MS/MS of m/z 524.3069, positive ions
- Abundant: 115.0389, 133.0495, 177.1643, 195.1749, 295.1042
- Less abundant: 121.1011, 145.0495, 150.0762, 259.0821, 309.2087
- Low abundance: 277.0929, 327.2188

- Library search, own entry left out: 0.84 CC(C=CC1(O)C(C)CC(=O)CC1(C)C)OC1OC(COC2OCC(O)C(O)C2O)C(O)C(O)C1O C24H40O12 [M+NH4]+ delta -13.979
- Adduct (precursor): [M+NH4]+
- Which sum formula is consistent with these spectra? C24H42O11
- Peak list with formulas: 277.0929 C11H17O8+; 259.0821 C11H15O7+; 195.1749 C13H23O+; 177.1643 C13H21+; 145.0495 C6H9O4+; 133.0495 C5H9O4+; 121.1011 C9H13+; 115.0389 C5H7O3+
- Seeing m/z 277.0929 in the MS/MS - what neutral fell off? C13H29NO3
- Rings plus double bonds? 4
- Class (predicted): Prenol lipids / Terpene glycosides
- Detected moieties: alcohol; glycoside
- SMILES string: CC1CC(OC2OC(COC3OCC(O)(CO)C3O)C(O)C(O)C2O)CC(C)(C)C1C=CC(C)O
- MS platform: Orbitrap ID-X
- Energy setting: NCE 15
